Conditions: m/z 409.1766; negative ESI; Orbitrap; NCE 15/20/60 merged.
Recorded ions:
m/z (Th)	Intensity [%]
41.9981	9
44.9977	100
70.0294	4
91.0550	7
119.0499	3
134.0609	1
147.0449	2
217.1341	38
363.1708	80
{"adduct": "[M+HCOO]-", "candidate_formulas": "C14H25F5N2O3 (-0.4 ppm), C22H24N2O3 (-0.8 ppm), C15H29F4O3P (-1.8 ppm), C15H24N8OS (-2.7 ppm), C19H25FN2O4 (-3.9 ppm); 29 CHNOPSFCl formulas within 5 ppm", "formula": "C22H24N2O3", "fragments": "363.1708 C22H23N2O3-, 217.1341 C13H17N2O-, 119.0499 C8H7O-, 91.0550 C7H7-, 70.0294 C3H4NO-, 41.9981 CNO-", "neutral_losses": "CH2O2 (formic acid from the adduct) to 363.1708", "rdbe": "12", "smiles": "C(=O)(C1COc2ccccc21)N1CCC(NC(=O)c2ccccc2C)CC1"}
